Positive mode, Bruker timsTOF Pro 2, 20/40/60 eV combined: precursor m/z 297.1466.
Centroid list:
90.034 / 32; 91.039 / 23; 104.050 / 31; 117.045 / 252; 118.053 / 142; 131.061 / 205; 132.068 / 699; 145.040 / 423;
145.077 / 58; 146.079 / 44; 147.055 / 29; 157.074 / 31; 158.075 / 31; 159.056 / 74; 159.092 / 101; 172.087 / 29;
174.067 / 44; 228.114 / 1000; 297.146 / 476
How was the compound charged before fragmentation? [M+H]+
Exact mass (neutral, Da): 296.1386
Molecular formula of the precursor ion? C15H17N6O+
Which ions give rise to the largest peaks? 228.114 C13H14N3O+; 159.056 C9H7N2O+; 145.040 C8H5N2O+; 118.053 C7H6N2+; 117.045 C7H5N2+
Which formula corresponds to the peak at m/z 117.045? C7H5N2+
Precursor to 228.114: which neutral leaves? C2H3N3
MolecularFormula: C15H16N6O
Number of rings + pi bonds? 11
Functional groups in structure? amide, pyridine, pyrrolidine, imidazole
Output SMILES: C(C1CCCN1C(=O)c1ccc2nccn2c1)n1ccnn1
